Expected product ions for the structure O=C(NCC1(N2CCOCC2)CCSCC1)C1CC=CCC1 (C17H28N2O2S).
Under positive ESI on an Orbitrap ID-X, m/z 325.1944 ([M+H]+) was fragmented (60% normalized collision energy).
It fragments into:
s [30-100%]: m/z 81.0696, 113.0416, 130.0683, 88.0754, 79.0539
m [5-30%]: m/z 85.0103
w [0-5%]: m/z 70.0649, 102.0369
